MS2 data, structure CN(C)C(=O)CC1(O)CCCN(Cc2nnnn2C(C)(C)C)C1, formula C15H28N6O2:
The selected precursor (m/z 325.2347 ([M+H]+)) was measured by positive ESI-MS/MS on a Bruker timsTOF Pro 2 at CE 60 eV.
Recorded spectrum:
[
72.0458 / 292 C3H6NO+
91.0552 / 174
94.0659 / 162 C6H8N+
96.0818 / 830 C6H10N+
108.0818 / 425 C7H10N+
110.0973 / 215 C7H12N+
111.0451 / 153 C6H7O2+
112.0766 / 1000 C6H10NO+
136.0767 / 960 C8H10NO+
138.0922 / 347 C8H12NO+
152.1083 / 356 C9H14NO+
181.1342 / 270 C10H17N2O+
]
Collision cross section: 179.1
